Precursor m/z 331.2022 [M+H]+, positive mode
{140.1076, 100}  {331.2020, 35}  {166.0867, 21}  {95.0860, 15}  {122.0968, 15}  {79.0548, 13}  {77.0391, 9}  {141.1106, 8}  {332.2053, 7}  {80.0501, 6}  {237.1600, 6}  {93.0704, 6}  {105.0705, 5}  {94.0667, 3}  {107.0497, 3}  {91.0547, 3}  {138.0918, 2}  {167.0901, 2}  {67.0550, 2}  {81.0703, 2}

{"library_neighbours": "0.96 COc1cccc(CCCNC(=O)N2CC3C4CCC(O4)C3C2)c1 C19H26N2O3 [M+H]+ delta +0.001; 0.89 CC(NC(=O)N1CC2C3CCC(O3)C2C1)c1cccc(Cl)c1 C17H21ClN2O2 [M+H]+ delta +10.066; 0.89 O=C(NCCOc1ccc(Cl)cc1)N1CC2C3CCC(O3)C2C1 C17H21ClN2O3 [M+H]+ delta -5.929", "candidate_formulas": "C16H27FN2O4 (-1.7 ppm), C19H26N2O3 (+1.8 ppm), C14H26F4N2O2 (+5.7 ppm); 26 CHNOPSFCl formulas within 10 ppm", "formula": "C19H26N2O3", "smiles": "CCC(COc1ccccc1)NC(=O)N1CC2C3CCC(O3)C2C1", "instrument": "Bruker timsTOF Pro 2", "collision_energy": "20/40/60 eV combined", "ccs": "183.6"}
